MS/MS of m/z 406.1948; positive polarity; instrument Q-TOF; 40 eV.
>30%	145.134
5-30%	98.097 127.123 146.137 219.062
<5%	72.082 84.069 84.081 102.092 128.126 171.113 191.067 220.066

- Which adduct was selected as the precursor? [M+H]+
- Best-fit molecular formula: C21H25F2N3O3
- Top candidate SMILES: CC(O)CN1CCN(C(=O)NCc2ccc(Oc3ccccc3F)c(F)c2)CC1
